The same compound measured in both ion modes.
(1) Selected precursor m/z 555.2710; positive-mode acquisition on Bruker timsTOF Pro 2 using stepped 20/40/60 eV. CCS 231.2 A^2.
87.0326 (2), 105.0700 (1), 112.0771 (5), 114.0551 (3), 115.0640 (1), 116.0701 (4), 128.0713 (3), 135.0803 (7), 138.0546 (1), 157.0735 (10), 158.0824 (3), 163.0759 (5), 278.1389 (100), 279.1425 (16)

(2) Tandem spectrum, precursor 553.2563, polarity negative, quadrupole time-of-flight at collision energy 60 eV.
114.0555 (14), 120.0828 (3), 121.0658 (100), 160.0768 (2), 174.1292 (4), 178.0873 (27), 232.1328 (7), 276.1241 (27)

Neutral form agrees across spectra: 277.1319 from 555.2710 as [2M+H]+, 277.1318 from 553.2563 as [2M-H]-.
Q: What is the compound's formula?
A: C15H19NO4
Q: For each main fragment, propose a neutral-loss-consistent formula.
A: from the [2M-H]- precursor, 276.1241 C15H18NO4-, 232.1328 C14H18NO2-, 178.0873 C10H12NO2-, 121.0658 C8H9O-, 114.0555 C5H8NO2-
Q: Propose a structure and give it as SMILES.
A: Cc1cccc(C)c1OCC(=O)N1CCC(C(=O)O)C1
